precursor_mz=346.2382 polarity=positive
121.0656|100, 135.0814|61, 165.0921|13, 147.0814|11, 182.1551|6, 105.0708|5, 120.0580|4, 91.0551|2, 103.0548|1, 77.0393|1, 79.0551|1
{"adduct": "[M+H]+", "formula": "C21H31NO3", "fragments": "165.0921 C10H13O2+; 135.0814 C9H11O+; 121.0656 C8H9O+", "diagnostic_ions": "91.0551 = benzyl/tropylium", "smiles": "O=C(NC(CCO)c1ccc(OC)cc1)C1CCCC2CCCCC21", "instrument": "Bruker timsTOF Pro 2", "collision_energy": "40 eV", "ccs": "188.6"}
